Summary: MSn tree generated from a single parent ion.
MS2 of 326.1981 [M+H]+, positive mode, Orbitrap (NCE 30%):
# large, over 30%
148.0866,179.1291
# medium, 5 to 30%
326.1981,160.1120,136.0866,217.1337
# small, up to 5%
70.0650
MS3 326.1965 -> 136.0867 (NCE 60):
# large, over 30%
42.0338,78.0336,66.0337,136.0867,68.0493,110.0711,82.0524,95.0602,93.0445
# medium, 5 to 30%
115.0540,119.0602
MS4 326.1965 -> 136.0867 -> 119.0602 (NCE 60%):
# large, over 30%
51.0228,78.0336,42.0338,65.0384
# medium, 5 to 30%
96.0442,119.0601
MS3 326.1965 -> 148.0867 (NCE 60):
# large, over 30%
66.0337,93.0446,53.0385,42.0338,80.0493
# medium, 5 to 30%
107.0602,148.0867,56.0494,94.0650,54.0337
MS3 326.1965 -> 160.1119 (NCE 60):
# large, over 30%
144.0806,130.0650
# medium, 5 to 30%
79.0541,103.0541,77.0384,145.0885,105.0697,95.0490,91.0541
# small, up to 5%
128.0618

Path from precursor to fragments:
C18H24N5O+ -(C11H14N2O)-> C7H10N3+ -(H3N)-> C7H7N2+
C18H24N5O+ -(C10H14N2O)-> C8H10N3+
formula	C18H23N5O
smiles	Cc1cc(C)cc(NC(=O)N(C)C2CN(c3ccc(C)nn3)C2)c1
